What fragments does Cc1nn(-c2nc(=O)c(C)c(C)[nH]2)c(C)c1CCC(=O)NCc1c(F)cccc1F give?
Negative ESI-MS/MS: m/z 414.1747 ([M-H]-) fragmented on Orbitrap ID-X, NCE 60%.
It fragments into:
(93.0137;76), (113.0199;100), (120.0557;17), (148.0868;16), (149.0270;14), (215.0921;21), (217.1078;32), (270.1340;32)
